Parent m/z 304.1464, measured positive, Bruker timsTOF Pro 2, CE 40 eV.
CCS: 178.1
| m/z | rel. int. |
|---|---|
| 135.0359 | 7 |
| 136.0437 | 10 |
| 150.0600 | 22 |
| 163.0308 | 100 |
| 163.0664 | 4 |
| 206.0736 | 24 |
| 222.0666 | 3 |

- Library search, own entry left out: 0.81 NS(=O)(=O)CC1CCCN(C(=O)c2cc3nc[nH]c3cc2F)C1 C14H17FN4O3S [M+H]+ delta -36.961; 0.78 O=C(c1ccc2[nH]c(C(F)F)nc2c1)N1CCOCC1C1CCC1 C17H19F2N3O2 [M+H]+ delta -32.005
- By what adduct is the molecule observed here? [M+H]+
- Chemical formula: C16H18FN3O2
- Structure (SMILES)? CC1(C2CC2)COCCN1C(=O)c1ccc2[nH]cnc2c1F
- What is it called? 5-(3-cyclopropyl-3-methylmorpholine-4-carbonyl)-4-fluoro-1H-1,3-benzodiazole
